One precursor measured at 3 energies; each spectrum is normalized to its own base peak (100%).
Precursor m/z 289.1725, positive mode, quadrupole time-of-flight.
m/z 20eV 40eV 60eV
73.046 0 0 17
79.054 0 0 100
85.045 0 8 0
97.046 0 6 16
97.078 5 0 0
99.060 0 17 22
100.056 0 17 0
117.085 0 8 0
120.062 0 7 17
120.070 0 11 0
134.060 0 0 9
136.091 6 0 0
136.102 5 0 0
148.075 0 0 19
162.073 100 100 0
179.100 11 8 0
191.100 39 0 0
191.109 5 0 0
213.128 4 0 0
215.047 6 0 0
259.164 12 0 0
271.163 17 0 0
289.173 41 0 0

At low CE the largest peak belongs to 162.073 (C7H10F2NO+); by high CE, 79.054 (C6H7+) is largest.
Precursor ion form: [M+H-H2O]+. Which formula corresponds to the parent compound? C14H24F2N2O3. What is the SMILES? O=C(NCCC1(O)CCOCC1)N1CCC(C(F)F)CC1. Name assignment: 4-(difluoromethyl)-N-[2-(4-hydroxyoxan-4-yl)ethyl]piperidine-1-carboxamide.
